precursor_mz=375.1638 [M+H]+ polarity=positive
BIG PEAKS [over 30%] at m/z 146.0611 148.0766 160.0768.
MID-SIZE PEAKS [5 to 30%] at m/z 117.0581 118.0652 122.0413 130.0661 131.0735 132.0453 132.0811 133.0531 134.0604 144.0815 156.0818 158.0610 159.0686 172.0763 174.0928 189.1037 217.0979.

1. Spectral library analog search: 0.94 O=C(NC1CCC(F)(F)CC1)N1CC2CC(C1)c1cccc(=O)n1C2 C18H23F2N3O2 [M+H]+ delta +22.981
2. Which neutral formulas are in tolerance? C19H20F2N4O2 (+2.9 ppm), C13H22N6O7 (+4.1 ppm), C19H28F2OS2 (+4.2 ppm), C14H27FO10 (-6.2 ppm), C12H25F2N4O5P (+9.2 ppm); 98 CHNOPSFCl formulas within 10 ppm
3. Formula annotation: C19H20F2N4O2
4. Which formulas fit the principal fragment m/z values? 217.0979 C12H13N2O2+; 134.0604 C8H8NO+; 132.0811 C9H10N+
5. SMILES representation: CC(NC(=O)N1CC2CC(C1)c1cccc(=O)n1C2)c1c(F)cncc1F
6. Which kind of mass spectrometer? Bruker timsTOF Pro 2
7. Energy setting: 60 eV
8. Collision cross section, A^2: 175.2
